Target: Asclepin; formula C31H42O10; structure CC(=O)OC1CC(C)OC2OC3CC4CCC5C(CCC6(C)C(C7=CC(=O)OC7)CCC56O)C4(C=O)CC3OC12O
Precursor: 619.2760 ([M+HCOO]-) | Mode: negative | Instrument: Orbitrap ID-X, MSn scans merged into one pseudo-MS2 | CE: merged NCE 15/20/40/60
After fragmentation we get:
MZ  RelativeIntensity  label
41.0031  0.11  C2HO-
59.0137  0.10  C2H3O2-
67.0188  0.03  C4H3O-
69.0345  0.05  C4H5O-
71.0501  0.19  C4H7O-
79.0189  0.05  C5H3O-
83.0501  0.03  C5H7O-
85.0294  0.09  C4H5O2-
97.0294  0.34  C5H5O2-
99.0451  0.09  C5H7O2-
109.0294  0.09  C6H5O2-
127.0398  1.00  C6H7O3-
169.0505  0.50  C8H9O4-
